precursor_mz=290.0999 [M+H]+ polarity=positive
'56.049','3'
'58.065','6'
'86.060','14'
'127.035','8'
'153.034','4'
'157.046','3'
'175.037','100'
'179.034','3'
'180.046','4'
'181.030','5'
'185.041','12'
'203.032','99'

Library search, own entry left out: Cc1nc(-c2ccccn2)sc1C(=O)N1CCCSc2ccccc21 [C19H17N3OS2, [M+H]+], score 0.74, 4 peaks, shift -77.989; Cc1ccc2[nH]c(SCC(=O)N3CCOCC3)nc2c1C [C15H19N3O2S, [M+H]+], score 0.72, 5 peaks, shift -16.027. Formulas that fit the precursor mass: C13H14F3NO3 (+0.2 ppm), C9H20ClNO7 (-0.7 ppm), C8H15ClF3N5O (+3.1 ppm), C16H16FNOS (-3.6 ppm), C9H21FNO4PS (+4.6 ppm); 21 CHNOPSFCl formulas within 5 ppm. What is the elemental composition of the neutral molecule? C13H14F3NO3. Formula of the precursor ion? C13H15F3NO3+. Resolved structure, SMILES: C(F)(F)(F)c1cc(C(=O)O)ccc1CN1CCOCC1. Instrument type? Orbitrap ID-X. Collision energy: NCE 60%.
